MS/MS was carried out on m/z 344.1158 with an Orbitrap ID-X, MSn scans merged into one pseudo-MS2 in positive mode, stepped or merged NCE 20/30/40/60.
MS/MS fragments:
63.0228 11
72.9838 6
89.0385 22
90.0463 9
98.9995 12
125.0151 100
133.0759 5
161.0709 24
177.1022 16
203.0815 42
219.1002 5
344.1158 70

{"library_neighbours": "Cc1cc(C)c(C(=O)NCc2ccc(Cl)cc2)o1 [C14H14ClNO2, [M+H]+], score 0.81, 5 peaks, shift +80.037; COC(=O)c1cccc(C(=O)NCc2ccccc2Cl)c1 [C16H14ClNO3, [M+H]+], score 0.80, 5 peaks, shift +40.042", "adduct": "[M+H]+", "formula": "C18H18ClN3O2", "fragments": "219.1002 C11H13N3O2+; 203.0815 C11H11N2O2+; 177.1022 C10H13N2O+; 161.0709 C9H9N2O+; 133.0759 C8H9N2+; 125.0151 C7H6Cl+; 90.0463 C7H6+; 89.0385 C7H5+", "rdbe": "11", "smiles": "c1cc(Cl)ccc1CNC(=O)Nc1ccc2c(c1)CCC(=O)N2C"}
